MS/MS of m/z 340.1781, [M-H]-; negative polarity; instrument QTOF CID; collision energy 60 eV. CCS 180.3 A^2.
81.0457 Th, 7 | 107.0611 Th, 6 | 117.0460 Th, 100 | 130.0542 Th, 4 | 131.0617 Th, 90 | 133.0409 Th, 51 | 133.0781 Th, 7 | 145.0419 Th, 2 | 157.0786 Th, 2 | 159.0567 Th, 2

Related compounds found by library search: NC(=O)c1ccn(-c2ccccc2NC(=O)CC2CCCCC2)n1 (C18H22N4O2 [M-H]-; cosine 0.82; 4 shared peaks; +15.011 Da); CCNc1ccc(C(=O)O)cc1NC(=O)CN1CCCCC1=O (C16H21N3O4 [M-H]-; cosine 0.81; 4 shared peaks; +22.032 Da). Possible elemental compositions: C10H25ClFN9O (-0.3 ppm), C18H23N5O2 (+0.6 ppm), C13H24ClN9 (+3.1 ppm), C11H28N5O5P (+7.5 ppm); 30 CHNOPSFCl formulas within 10 ppm. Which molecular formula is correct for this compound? C18H23N5O2. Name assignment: 4-methyl-5-(2-{[2-(4-methyl-1H-pyrazol-1-yl)ethyl]amino}acetyl)-2,3,4,5-tetrahydro-1H-1,5-benzodiazepin-2-one. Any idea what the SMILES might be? Cc1cnn(CCNCC(=O)N2c3ccccc3NC(=O)CC2C)c1.
